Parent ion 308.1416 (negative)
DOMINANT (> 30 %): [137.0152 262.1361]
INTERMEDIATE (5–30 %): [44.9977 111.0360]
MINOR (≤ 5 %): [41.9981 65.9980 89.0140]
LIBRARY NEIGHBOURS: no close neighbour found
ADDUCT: [M+HCOO]-
CANDIDATE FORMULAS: C14H18FN3O (0.0 ppm), C16H22ClN (-2.6 ppm), C11H19F2N3O2 (-4.3 ppm), C17H17N3 (+4.4 ppm), C9H18F5N3 (+5.0 ppm)
FORMULA: C14H18FN3O
FRAGMENTS: 262.1361 C14H17FN3O-; 137.0152 C6H2FN2O-; 111.0360 C5H4FN2-
GROUPS: urea, pyridine, piperidine, aryl fluoride
SMILES: O=C(Nc1ccc(F)nc1)N1CC2CCCC(C2)C1
INSTRUMENT: Orbitrap ID-X
COLLISION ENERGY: stepped or merged NCE 15/20/60
